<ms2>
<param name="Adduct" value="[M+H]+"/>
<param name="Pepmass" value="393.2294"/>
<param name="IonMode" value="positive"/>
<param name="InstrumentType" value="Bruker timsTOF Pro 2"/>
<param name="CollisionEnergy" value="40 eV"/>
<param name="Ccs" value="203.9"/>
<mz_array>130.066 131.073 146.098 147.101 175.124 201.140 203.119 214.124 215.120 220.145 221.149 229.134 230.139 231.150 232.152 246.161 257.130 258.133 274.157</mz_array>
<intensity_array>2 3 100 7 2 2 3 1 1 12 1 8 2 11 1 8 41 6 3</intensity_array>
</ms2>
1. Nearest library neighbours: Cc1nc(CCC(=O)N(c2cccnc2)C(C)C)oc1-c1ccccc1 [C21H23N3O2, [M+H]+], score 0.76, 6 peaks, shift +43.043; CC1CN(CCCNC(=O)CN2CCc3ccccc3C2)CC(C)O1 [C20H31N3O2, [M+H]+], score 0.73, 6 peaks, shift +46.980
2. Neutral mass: 392.2212
3. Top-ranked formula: C23H28N4O2
4. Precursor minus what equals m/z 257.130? C8H12N2
5. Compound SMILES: CC(C(=O)Nc1ccc(N2CCCCC2)cc1C(N)=O)N1CCc2ccccc21
